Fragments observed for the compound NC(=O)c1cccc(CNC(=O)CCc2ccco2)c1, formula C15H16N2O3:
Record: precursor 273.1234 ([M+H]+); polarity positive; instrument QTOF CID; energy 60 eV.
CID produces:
{"x": [77.037, 95.051, 131.051, 171.091],
 "rel": [601, 999, 690, 347]}
Collision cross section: 177.2
